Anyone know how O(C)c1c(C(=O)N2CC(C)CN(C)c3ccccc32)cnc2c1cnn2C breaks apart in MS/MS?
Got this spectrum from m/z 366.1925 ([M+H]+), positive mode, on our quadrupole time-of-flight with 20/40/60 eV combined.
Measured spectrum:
m=366.1926;h=355
m=192.0770;h=46
m=190.0620;h=1000
m=176.0456;h=57
m=175.0384;h=104
m=160.0517;h=32
m=147.0436;h=23
m=133.0765;h=24
m=132.0562;h=86
CCS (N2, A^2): 184.6
